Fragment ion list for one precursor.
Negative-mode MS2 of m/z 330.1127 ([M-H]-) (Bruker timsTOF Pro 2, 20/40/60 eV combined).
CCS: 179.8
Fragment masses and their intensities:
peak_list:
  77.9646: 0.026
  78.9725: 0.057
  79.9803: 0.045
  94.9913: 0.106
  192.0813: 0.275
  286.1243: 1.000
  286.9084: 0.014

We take [M-H]-, so the intact neutral weighs 330.1127 + 1.0073 = 331.1200 Da.
Elemental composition C13H21N3O5S (-0.7 ppm, RDBE 5), picked from 59 formulas within 10 ppm.
Working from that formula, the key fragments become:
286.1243 C12H20N3O3S-, loss of carbon dioxide (CO2)
192.0813 C6H14N3O2S-, loss of C7H6O3
94.9913 H3N2O2S-, loss of C13H17NO3
79.9803 H2NO2S-, loss of C13H18N2O3
78.9725 HNO2S-, loss of C13H19N2O3
Identity: 1-{3-[(sulfamoylamino)methyl]piperidine-1-carbonyl}cyclopent-3-ene-1-carboxylic acid, C13H21N3O5S, structure NS(=O)(=O)NCC1CCCN(C(=O)C2(C(=O)O)CC=CC2)C1.
